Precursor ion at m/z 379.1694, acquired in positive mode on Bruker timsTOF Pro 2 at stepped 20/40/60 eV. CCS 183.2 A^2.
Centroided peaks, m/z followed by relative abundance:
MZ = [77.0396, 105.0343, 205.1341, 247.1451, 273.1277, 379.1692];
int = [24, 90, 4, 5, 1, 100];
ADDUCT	[M+H]+
NEUTRAL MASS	378.1613
PRECURSOR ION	C19H27N2O4S+
FRAGMENTS	247.1451 C14H19N2O2+; 105.0343 C7H5O+; 77.0396 C6H5+
DIAGNOSTIC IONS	105.0343 = benzoyl; 77.0396 = phenyl
FORMULA	C19H26N2O4S
RDBE	8
GROUPS	amide, benzene ring
SMILES	O=C(CS(=O)(=O)C1CCCC1)N1CCCN(C(=O)c2ccccc2)CC1
